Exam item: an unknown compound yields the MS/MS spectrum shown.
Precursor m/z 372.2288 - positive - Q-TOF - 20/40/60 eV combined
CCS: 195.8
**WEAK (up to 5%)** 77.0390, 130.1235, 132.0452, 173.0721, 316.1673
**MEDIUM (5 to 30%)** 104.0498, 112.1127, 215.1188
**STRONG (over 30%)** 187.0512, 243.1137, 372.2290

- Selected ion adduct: [M+H]+
- Based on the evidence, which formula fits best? C21H29N3O3
- Deduced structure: CC(C)COc1cn(-c2ccccc2)nc1C(=O)N1CCCCC1CCO
